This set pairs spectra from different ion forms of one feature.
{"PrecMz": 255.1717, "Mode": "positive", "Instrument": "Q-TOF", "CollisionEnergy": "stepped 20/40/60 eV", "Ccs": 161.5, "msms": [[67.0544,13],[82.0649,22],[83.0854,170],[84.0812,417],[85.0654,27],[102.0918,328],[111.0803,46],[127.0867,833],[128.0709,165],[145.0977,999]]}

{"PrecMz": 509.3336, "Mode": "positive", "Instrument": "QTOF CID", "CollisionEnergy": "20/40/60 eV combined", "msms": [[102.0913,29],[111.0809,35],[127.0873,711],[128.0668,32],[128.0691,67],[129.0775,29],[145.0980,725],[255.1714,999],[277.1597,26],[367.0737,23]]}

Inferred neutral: 254.1644 from 255.1717 as [M+H]+; 254.1632 from 509.3336 as [2M+H]+
Question: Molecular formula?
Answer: C13H22N2O3
Question: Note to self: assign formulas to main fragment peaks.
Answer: from the [M+H]+ precursor, 145.0977 C6H13N2O2+; 127.0867 C6H11N2O+; 102.0918 C5H12NO+; 84.0812 C5H10N+; 83.0854 C6H11+
Question: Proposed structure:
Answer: NC(=O)N1CCCC1COC(=O)CC1CCCC1
